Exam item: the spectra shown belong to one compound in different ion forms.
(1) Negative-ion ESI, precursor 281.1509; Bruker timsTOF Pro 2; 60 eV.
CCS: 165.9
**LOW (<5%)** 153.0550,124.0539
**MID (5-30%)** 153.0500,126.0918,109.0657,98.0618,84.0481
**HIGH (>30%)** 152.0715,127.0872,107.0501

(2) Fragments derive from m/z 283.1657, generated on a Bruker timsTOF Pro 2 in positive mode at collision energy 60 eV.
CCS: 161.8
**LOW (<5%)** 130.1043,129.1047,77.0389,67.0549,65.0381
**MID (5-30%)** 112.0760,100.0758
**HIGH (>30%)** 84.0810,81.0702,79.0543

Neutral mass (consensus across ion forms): 282.1582 from 281.1509 as [M-H]-, 282.1584 from 283.1657 as [M+H]+
Give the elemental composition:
C14H22N2O4
Which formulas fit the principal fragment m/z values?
from the [M+H]+ precursor, 112.0760 C6H10NO+, 100.0758 C5H10NO+, 84.0810 C5H10N+, 81.0702 C6H9+, 79.0543 C6H7+
What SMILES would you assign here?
C1(C(=O)O)CCCC(C(=O)N2CCCC(C(N)=O)C2)C1
